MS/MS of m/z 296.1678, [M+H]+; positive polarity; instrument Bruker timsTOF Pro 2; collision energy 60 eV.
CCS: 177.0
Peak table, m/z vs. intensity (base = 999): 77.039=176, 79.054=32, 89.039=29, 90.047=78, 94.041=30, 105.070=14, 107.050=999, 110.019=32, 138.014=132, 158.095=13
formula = C16H25NO2S
smiles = C1(C)(C)CC(NCc2ccc(S(C)=O)cc2)C(C)(C)O1
name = N-[(4-methanesulfinylphenyl)methyl]-2,2,5,5-tetramethyloxolan-3-amine
